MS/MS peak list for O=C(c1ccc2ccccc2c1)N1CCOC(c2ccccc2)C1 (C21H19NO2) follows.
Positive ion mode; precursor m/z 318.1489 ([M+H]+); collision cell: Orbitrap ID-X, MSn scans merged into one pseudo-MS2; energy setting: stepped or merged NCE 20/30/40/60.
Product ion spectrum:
- intense: 155.0490, 145.0647, 127.0541
- moderate: 318.1485, 77.0385, 95.0490, 153.0697, 51.0229, 126.0463, 152.0620, 75.0228, 300.1383, 199.0752, 117.0698, 115.0541
